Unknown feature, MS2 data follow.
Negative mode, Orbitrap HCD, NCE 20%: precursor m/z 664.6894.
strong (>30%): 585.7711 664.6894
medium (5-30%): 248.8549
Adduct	[M-H]-
Neutral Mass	665.6982
Fragments	585.7711 C19H9Br3O5S-, 248.8549 C6H3Br2O-
Formula	C19H10Br4O5S
Rdbe	13
Class	Benzofuranones
Groups	phenol, benzene ring, aryl bromide
Name	Bromophenol blue
Smiles	O=S1(=O)OC(c2cc(Br)c(O)c(Br)c2)(c2cc(Br)c(O)c(Br)c2)c2ccccc21
